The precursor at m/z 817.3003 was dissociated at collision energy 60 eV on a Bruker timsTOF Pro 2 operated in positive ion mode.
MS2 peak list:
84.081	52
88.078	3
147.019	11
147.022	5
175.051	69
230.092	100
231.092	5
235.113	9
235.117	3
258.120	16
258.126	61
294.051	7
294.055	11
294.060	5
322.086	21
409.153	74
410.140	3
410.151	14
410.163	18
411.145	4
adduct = [2M+H]+
neutral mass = 408.1467
formula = C18H24N4O5S
smiles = O=S(=O)(C1CCCN(C(=O)c2cnc3onc(CC)c3c2)C1)N1CCOCC1
name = 4-[(1-{3-ethyl-[1,2]oxazolo[5,4-b]pyridine-5-carbonyl}piperidin-3-yl)sulfonyl]morpholine
